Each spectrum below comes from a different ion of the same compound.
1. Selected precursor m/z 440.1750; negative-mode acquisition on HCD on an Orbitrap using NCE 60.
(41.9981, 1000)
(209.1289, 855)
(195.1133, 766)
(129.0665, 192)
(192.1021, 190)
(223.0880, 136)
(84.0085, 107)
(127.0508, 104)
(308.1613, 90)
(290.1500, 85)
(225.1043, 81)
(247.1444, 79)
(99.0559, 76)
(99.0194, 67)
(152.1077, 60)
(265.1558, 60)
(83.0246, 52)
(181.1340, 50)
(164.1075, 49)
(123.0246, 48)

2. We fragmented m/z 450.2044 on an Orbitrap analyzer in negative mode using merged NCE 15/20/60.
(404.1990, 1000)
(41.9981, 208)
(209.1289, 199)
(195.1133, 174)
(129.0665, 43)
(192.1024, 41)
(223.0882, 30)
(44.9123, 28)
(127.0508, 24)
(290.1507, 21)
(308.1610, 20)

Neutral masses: 405.2056 from 440.1750 as [M+Cl]-, 405.2062 from 450.2044 as [M+HCOO]-.
formula: C21H28FN3O4
fragments: from the [M+Cl]- precursor, 209.1289 C11H17N2O2-, 195.1133 C10H15N2O2-, 192.1021 C11H14NO2-, 129.0665 C5H9N2O2-, 41.9981 CNO-
smiles: CC1CC(C)CC2(C1)NC(=O)N(CC(=O)NC(C)C(O)c1ccc(F)cc1)C2=O
